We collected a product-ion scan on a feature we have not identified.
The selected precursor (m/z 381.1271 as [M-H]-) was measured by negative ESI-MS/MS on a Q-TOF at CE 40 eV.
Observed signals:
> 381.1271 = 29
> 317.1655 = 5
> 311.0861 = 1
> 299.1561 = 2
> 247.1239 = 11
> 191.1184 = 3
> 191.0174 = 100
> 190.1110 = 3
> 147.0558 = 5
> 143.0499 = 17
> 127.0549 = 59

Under [M-H]-, neutral M equals 381.1271 + 1.0073 = 382.1344 Da.
Neutral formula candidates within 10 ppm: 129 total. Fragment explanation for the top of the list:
C15H23N6O2PS +0.8 ppm, 99%
C16H22F4N2O2S +1.5 ppm, 99%
C21H22N2O3S -1.9 ppm, 100%
The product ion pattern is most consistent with C21H22N2O3S (mass error -1.9 ppm, RDBE 12).
Diagnostic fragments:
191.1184 C11H15N2O-, loss of C10H6O2S
191.0174 C10H7O2S-, loss of C11H14N2O
190.1110 C11H14N2O-, loss of C10H7O2S
147.0558 C8H7N2O-, loss of C13H14O2S
143.0499 C10H7O-, loss of C11H14N2O2S
Bond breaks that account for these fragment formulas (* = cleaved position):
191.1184 *Nc1cccc(NC(=O)CCC)c1C
191.0174 *S(=O)(=O)c1ccc2ccccc2c1
190.1110 *Nc1cccc(NC(=O)CCC)c1C
147.0558 *Nc1cccc(NC(*)=O)c1C
Answer: C21H22N2O3S, c1(C)c(NC(=O)CCC)cccc1NS(=O)(=O)c1ccc2ccccc2c1
